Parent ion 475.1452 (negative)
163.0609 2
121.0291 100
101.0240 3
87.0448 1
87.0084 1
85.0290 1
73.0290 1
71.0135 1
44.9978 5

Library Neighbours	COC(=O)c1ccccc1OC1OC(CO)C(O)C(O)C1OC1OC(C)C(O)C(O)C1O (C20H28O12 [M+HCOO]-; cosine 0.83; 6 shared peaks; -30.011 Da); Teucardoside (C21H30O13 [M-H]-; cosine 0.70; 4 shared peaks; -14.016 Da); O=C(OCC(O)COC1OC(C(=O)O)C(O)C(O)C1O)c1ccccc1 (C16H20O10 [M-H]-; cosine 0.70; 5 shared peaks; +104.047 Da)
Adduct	[M+HCOO]-
Formula	C19H26O11
Fragments	121.0291 C7H5O2-, 44.9978 CHO2-
Rdbe	7
Class	Organic oxygen compounds > Organooxygen compounds > Carbohydrates and carbohydrate conjugates
Smiles	O=C(OCC1OC(OC2COC(CO)C(O)C2O)C(O)C(O)C1O)c1ccccc1
Instrument	Orbitrap ID-X
Collision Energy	NCE 60%
